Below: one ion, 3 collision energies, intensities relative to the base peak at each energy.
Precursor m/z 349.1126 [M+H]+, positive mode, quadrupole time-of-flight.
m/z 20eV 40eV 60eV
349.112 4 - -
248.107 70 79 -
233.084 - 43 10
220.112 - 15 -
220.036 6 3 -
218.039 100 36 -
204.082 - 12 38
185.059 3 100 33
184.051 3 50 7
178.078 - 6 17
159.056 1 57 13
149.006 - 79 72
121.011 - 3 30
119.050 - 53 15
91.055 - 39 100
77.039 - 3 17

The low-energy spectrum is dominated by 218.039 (C10H8N3OS+), the high-energy spectrum by 91.055 (C7H7+).
What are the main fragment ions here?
248.107 C17H14NO+; 220.112 C16H14N+; 218.039 C10H8N3OS+; 204.082 C15H10N+; 149.006 C8H5OS+; 121.011 C7H5S+; 119.050 C8H7O+; 91.055 C7H7+
Formula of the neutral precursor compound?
C19H16N4OS
Annotation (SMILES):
C#Cc1cccc(N(C)C(=O)c2ccccc2CSc2nnc[nH]2)c1
Putative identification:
N-(3-ethynylphenyl)-N-methyl-2-[(4H-1,2,4-triazol-3-ylsulfanyl)methyl]benzamide
